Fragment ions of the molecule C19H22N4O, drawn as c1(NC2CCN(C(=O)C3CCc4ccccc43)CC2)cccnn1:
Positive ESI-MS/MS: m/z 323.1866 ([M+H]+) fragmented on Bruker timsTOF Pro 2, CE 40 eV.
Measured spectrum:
[82.0658:4] [C5H8N+]
[84.0812:22] [C5H10N+]
[91.0545:3] [C7H7+]
[96.0559:22] [C4H6N3+]
[115.0547:8] [C9H7+]
[117.0704:100] [C9H9+]
[162.1030:7] [C9H12N3+]
[179.1295:16] [C9H15N4+]
Ion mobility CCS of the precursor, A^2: 168.2
